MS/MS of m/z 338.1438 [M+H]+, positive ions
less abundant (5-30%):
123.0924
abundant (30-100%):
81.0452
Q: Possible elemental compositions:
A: C17H21ClFN3O (+2.4 ppm), C10H15F4N9 (-6.3 ppm), C10H20FN7O3S (+9.7 ppm); 49 CHNOPSFCl formulas within 10 ppm
Q: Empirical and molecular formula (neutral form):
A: C17H21ClFN3O
Q: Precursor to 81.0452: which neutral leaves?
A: C13H17ClFNO
Q: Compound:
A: 2-(3-chloro-4-fluorophenyl)-4-{[1-(propan-2-yl)-1H-pyrazol-4-yl]methyl}morpholine
Q: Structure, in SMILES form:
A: CC(C)n1cc(CN2CCOC(c3ccc(F)c(Cl)c3)C2)cn1
Q: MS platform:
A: Bruker timsTOF Pro 2
Q: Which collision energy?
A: 60 eV
Q: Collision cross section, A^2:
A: 186.0
